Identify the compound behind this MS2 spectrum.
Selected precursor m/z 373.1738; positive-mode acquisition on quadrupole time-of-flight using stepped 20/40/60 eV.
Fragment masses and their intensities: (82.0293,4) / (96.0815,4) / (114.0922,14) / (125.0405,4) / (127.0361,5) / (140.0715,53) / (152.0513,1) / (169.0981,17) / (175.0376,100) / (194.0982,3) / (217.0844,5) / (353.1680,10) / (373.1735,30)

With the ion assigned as [M+H]+, the free molecule has mass 373.1738 - 1.0073 = 372.1665.
Accurate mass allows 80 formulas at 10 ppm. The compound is C18H23F3N2O3 (+1.2 ppm, 7 rings plus double bonds).
Breaking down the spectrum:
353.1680 C18H23F2N2O3+, loss of hydrogen fluoride (FH)
217.0844 C11H12F3O+, loss of C7H12N2O2
175.0376 C8H6F3O+, loss of C10H18N2O2
114.0922 C6H12NO+, loss of C12H12F3NO2
96.0815 C6H10N+, loss of C12H14F3NO3
82.0293 C4H4NO+, loss of C14H20F3NO2
Parts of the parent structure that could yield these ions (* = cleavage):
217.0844 *Cc1ccc(OC(C)C)cc1C(F)(F)F
175.0376 *Cc1ccc(O*)cc1C(F)(F)F
114.0922 *N1CC2CCC(C1)O2
Record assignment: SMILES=CC(C)Oc1ccc(CNC(=O)N2CC3CCC(C2)O3)c(C(F)(F)F)c1; formula=C18H23F3N2O3
